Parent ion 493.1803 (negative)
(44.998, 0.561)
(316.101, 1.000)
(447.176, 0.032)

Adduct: [M+HCOO]-
Formula: C26H28N2O3S
Fragments: 447.176 C26H27N2O3S-; 316.101 C17H18NO3S-
Smiles: O=C(CC(c1ccccc1)c1ccccc1)NCCS(=O)(=O)N1CCc2ccccc2C1
Instrument: Orbitrap ID-X
Collision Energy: 20% (normalized)
